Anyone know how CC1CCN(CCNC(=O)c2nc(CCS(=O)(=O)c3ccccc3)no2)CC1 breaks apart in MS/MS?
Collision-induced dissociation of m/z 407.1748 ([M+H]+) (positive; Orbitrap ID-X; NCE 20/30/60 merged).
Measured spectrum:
**+++ [> 30 %]** 169.1335 407.1749
**++ [5–30 %]** 126.1274 99.0550 84.0804
**+ [≤ 5 %]** 141.0002 58.0648 308.0702 254.1287
